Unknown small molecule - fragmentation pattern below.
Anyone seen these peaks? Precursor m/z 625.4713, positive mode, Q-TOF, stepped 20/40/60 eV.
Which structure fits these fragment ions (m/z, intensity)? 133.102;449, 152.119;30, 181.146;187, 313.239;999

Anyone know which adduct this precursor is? [2M+H]+. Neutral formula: C19H28N4. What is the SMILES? Cc1cc(C)c(CNCCc2nnc3n2CCCCC3)c(C)c1. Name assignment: (2-{5H,6H,7H,8H,9H-[1,2,4]triazolo[4,3-a]azepin-3-yl}ethyl)[(2,4,6-trimethylphenyl)methyl]amine.
